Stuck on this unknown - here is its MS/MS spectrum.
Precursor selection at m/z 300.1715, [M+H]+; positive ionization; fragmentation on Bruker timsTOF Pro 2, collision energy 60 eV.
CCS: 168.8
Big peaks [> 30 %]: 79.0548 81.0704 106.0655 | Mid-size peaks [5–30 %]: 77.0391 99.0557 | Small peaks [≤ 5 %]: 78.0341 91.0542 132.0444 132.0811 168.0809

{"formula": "C17H21N3O2", "smiles": "O=C(Nc1ccccc1CN1CCNC1=O)C1CC=CCC1"}
